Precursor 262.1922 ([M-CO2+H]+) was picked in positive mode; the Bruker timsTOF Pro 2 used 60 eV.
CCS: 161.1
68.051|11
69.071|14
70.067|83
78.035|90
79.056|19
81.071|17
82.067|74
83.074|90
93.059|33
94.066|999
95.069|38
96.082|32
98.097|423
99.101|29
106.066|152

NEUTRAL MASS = 305.1739
CANDIDATE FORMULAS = C16H23N3O3 (+2.7 ppm), C15H28ClNO3 (-3.3 ppm), C9H20FN9O2 (+7.7 ppm), C16H26ClF2N (+8.4 ppm); 15 CHNOPSFCl formulas within 10 ppm
FORMULA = C16H23N3O3
SMILES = CC1CN(C(=O)COc2ccc(CC(N)=O)cc2)CC(C)N1
